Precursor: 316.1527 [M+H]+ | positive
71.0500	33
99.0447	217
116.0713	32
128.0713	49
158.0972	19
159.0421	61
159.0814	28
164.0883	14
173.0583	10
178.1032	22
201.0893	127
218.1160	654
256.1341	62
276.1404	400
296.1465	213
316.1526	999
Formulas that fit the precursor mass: C11H26FN3O2S2 (+1.2 ppm), C11H26NO7P (+2.3 ppm), C16H20F3NO2 (+2.6 ppm), C10H22FN3O7 (+4.0 ppm), C9H23FN5O4P (-5.5 ppm); 36 CHNOPSFCl formulas within 10 ppm. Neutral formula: C16H20F3NO2. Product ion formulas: 296.1465 C16H20F2NO2+; 276.1404 C16H19FNO2+; 218.1160 C11H15F3N+; 201.0893 C11H12F3+; 99.0447 C5H7O2+. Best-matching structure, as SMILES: CC(C)(CNC(=O)C1CCOC1)c1ccc(C(F)(F)F)cc1. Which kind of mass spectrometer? Bruker timsTOF Pro 2. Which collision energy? 20 eV. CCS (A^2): 169.9.
